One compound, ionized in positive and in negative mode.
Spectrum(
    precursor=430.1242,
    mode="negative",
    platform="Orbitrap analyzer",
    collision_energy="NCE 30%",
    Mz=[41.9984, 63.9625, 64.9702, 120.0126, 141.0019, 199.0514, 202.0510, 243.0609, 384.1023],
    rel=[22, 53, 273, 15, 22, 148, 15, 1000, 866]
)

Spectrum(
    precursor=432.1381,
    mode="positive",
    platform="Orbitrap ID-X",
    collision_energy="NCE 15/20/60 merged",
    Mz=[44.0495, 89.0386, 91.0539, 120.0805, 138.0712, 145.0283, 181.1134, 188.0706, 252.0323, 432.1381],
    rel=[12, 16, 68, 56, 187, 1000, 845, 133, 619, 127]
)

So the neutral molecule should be 431.1315 from 430.1242 as [M-H]-; 431.1308 from 432.1381 as [M+H]+.
1. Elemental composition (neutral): C21H22FN3O4S
2. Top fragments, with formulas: from the [M-H]- precursor, 384.1023 C19H18N3O4S-, 243.0609 C10H12FN2O2S-, 64.9702 HO2S-, 63.9625 O2S-
3. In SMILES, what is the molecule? O=C(NCCS(=O)(=O)N1CCN(c2ccccc2F)CC1)c1cc2ccccc2o1
